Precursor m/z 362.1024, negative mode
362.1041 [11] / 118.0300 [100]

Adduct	[M+Cl]-
Neutral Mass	327.1331
Formula	C16H17N5O3
Smiles	N#Cc1ccc(OCC(=O)N2CCOC(Cn3ccnn3)C2)cc1
Instrument	Bruker timsTOF Pro 2
Collision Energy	20 eV
Ccs	185.5
